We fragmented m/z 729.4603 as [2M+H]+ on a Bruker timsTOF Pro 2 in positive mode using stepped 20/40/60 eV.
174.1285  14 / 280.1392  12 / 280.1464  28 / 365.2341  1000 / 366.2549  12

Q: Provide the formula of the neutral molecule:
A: C22H28N4O
Q: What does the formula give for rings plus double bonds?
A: 11
Q: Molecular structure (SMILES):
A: O=C(c1ccc(CNc2ncnc3c2CCCCC3)cc1)N1CCCCC1
